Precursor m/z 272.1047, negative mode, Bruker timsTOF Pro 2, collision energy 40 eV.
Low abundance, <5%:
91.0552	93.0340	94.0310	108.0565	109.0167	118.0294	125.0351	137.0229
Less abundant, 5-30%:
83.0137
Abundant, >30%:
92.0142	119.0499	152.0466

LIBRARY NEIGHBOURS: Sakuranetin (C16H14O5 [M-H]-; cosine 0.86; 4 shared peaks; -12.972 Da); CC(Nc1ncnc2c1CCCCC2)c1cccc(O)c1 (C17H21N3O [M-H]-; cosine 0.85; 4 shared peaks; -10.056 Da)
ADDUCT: [M-H]-
FORMULA: C14H15N3O3
FRAGMENTS: 152.0466 C6H6N3O2-, 119.0499 C8H7O-, 92.0142 C5H2NO-
SMILES: c1(C(C)Nc2ccc(C(=O)OC)nn2)cccc(O)c1
